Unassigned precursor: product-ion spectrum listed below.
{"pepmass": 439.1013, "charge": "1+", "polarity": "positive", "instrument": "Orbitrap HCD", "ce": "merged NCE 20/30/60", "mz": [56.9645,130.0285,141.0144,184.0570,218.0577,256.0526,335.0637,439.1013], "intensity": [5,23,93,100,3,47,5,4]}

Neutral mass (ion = [M+H]+): 439.1013 - 1.0073 = 438.0940 Da.
158 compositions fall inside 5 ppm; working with C24H17ClF2N2O2 (-1.5 ppm; RDBE 16).
Interpretation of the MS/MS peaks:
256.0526 C15H11ClNO+, loss of C9H7F2NO
184.0570 C9H8F2NO+, loss of C15H10ClNO
141.0144 C7H3F2O+, loss of C17H15ClN2O
130.0285 C8H4NO+, loss of C16H14ClF2NO
Bond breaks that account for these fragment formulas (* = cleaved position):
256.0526 *N1C(=O)c2ccccc2C1(*)c1ccc(Cl)c(C)c1
184.0570 *CCN(*)C(=O)c1ccc(F)c(F)c1
141.0144 *C(=O)c1ccc(F)c(F)c1
Identified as (R)-VU 6008667 (C24H17ClF2N2O2); SMILES: c1ccc2c(c1)C1(c3ccc(Cl)c(C)c3)N(C(=O)c3ccc(F)c(F)c3)CCN1C2=O
